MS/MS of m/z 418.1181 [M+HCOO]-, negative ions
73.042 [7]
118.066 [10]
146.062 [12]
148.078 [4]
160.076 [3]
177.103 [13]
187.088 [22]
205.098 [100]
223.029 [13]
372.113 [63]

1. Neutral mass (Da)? 373.1193
2. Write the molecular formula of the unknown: C19H20ClN3O3
3. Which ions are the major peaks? 372.113 C19H19ClN3O3-; 223.029 C10H8ClN2O2-; 205.098 C11H13N2O2-; 187.088 C11H11N2O-; 177.103 C10H13N2O-
4. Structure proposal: O=C(CNC(=O)NCc1ccc(Cl)cc1)NC1c2ccccc2CC1O
5. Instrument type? Bruker timsTOF Pro 2
6. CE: 20/40/60 eV combined
7. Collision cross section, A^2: 192.8
